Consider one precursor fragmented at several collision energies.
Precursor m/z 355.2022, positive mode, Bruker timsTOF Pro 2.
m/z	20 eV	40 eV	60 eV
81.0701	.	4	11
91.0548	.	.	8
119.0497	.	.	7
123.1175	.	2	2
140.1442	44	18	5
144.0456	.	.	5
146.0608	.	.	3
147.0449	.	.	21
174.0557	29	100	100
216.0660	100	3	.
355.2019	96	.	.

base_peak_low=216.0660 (C12H10NO3+); base_peak_high=174.0557 (C10H8NO2+)
What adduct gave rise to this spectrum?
[M+H]+
Main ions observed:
216.0660 C12H10NO3+, 174.0557 C10H8NO2+, 147.0449 C9H7O2+, 140.1442 C9H18N+, 81.0701 C6H9+
Anyone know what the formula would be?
C21H26N2O3
Structure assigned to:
2-[3-(decahydroquinolin-1-yl)-3-oxopropyl]-5-methyl-2,3-dihydro-1H-isoindole-1,3-dione
2D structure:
Cc1ccc2c(c1)C(=O)N(CCC(=O)N1CCCC3CCCCC31)C2=O
